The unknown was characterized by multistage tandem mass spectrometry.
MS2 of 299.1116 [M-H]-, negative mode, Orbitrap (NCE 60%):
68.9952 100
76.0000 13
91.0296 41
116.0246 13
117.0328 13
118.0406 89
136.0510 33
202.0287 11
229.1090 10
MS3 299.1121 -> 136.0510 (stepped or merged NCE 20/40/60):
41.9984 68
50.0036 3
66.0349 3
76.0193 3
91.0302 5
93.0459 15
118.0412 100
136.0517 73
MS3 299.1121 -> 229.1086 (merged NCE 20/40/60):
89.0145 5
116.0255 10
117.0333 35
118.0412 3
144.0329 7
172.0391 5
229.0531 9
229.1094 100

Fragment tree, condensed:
C13H14F3N4O- -(CHF3)-> C12H13N4O-
Which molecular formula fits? C13H15F3N4O. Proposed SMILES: CC(C)(C)C(NC(=O)c1ccnc2[nH]ncc12)C(F)(F)F.
